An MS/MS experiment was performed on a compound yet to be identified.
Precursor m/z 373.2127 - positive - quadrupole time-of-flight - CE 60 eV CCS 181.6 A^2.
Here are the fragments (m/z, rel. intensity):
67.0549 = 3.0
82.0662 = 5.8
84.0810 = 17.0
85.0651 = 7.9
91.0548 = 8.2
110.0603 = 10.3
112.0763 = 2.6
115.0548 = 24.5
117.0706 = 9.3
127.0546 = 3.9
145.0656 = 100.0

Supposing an [M+H]+ ion, M works out to 373.2127 - 1.0073 = 372.2054 Da.
At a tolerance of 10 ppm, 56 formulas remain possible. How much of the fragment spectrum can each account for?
C14H28N8O2S -0.5 ppm, 95%
C21H28N2O4 +1.4 ppm, 97%
C15H29N6O3P +4.2 ppm, 95%
C19H25FN6O -5.3 ppm, 97%
Tied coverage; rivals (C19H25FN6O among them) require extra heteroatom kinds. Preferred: C21H28N2O4, +1.4 ppm, RDBE 9.
Consistent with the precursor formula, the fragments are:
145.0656 C10H9O+, loss of C11H20N2O3
127.0546 C10H7+, loss of C11H22N2O4
117.0706 C9H9+, loss of C12H20N2O4
115.0548 C9H7+, loss of C12H22N2O4
110.0603 C6H8NO+, loss of C15H21NO3
91.0548 C7H7+, loss of C14H22N2O4
85.0651 C5H9O+, loss of C16H20N2O3
84.0810 C5H10N+, loss of C16H19NO4; tetrahydropyridinium (piperidine type)
82.0662 C5H8N+, loss of C16H21NO4
Conclusion: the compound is Cc1oc2ccccc2c1CNC(=O)N1CCC(OCC2CCCO2)CC1, formula C21H28N2O4.
